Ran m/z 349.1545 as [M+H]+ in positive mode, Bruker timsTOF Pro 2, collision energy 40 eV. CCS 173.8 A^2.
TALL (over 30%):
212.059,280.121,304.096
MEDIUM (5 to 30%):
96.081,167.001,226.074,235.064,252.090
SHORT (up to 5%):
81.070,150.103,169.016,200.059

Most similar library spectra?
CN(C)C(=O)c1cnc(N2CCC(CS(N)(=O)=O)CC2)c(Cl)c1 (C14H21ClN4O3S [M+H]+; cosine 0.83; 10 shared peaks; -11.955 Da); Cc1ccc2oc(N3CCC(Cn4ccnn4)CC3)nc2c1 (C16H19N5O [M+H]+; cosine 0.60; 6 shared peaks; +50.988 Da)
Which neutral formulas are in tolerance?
C13H22ClFN6O2 (-1.3 ppm), C16H21ClN6O (+2.0 ppm), C16H26FO5P (-8.5 ppm); 67 CHNOPSFCl formulas within 10 ppm
Assigned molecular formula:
C16H21ClN6O
Main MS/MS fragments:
304.096 C14H15ClN5O+; 280.121 C14H19ClN3O+; 235.064 C12H12ClN2O+; 226.074 C10H13ClN3O+; 212.059 C9H11ClN3O+
Deduced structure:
CN(C)C(=O)c1cnc(N2CCC(Cn3cncn3)CC2)c(Cl)c1
